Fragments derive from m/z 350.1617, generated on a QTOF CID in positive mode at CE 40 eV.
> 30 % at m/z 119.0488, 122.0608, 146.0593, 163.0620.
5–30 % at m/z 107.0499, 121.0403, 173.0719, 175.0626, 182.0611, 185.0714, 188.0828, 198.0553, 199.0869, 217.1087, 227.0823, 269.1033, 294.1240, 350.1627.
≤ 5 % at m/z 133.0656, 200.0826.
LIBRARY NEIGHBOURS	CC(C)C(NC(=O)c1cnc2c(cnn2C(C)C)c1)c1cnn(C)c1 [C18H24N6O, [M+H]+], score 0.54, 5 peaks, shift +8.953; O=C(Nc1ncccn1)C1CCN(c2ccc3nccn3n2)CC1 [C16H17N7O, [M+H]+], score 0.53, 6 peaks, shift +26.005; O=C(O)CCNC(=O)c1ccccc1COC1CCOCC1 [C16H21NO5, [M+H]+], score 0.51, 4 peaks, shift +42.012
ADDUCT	[M+H]+
FORMULA	C19H19N5O2
FRAGMENTS	199.0869 C12H11N2O+; 146.0593 C9H8NO+; 122.0608 C7H8NO+; 119.0488 C8H7O+; 107.0499 C7H7O+
RDBE	13
SMILES	O=C(NCc1ccccc1OCC1CC1)c1ccnc(-n2cncn2)c1
NAME	N-{[2-(cyclopropylmethoxy)phenyl]methyl}-2-(1H-1,2,4-triazol-1-yl)pyridine-4-carboxamide
